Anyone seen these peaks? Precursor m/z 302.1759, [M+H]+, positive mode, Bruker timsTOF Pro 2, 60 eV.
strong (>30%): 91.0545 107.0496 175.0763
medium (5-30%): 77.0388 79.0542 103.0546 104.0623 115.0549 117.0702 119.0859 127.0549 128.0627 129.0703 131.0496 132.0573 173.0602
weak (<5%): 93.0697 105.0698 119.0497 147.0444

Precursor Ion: C18H24NO3+
Fragments: 175.0763 C11H11O2+, 107.0496 C7H7O+, 91.0545 C7H7+
Formula: C18H23NO3
Smiles: O=C(NC1CC12CCOCC2)c1ccc2c(c1O)CCCC2
